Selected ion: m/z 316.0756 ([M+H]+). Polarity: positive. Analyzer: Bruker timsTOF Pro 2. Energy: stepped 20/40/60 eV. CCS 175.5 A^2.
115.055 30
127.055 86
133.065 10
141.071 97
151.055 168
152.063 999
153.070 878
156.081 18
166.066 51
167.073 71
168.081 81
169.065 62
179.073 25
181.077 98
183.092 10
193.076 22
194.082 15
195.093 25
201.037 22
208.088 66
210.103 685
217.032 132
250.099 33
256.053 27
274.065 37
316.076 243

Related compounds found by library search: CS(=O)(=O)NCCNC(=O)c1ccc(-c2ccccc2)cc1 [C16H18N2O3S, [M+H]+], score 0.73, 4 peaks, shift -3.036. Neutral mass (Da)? 315.0678. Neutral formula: C15H13N3O3S. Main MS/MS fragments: 153.070 C12H9+, 152.063 C12H8+, 151.055 C12H7+. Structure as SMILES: Cc1nc(NS(=O)(=O)c2ccc(-c3ccccc3)cc2)no1. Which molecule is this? N-(5-methyl-1,2,4-oxadiazol-3-yl)-[1,1'-biphenyl]-4-sulfonamide.
